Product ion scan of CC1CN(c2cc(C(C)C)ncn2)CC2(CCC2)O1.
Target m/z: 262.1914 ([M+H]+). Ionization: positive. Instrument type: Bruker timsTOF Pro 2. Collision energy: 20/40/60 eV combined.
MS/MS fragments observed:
m/z:122.0841, i:0.02
m/z:137.0979, i:0.03
m/z:148.0874, i:0.08
m/z:149.1078, i:0.02
m/z:150.1033, i:0.13
m/z:151.1235, i:0.06
m/z:162.1031, i:0.11
m/z:163.1107, i:0.07
m/z:176.1186, i:0.03
m/z:178.1343, i:0.08
m/z:190.1339, i:0.05
m/z:193.1210, i:0.02
m/z:218.1293, i:0.09
m/z:219.1356, i:0.05
m/z:234.1606, i:0.36
m/z:262.1922, i:1.00
